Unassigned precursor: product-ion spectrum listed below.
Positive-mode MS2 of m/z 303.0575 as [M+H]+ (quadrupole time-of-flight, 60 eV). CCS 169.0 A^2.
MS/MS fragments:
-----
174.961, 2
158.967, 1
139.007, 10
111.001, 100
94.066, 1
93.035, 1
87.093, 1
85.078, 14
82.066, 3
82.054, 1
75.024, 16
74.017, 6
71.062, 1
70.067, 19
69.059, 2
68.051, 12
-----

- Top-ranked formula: C12H15ClN2O3S
- Elucidated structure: NC1CCN(C(=O)CS(=O)(=O)c2ccc(Cl)cc2)C1
